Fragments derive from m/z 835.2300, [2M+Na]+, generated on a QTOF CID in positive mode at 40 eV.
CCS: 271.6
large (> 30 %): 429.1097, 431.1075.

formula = C22H19ClN4O2
